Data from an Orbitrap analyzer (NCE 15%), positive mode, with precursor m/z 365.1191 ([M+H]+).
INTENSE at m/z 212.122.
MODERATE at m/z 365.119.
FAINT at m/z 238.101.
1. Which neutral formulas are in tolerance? C9H16F4N6O5 (0.0 ppm), C17H21ClN4OS (-1.7 ppm), C15H25O6PS (+2.4 ppm), C13H24Cl2F2N2O3 (-3.8 ppm); 62 CHNOPSFCl formulas within 5 ppm
2. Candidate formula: C17H21ClN4OS
3. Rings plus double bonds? 9
4. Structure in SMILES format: c1ccc(Cl)cc1NC(=O)N1CCCN(Cc2csc(C)n2)CC1
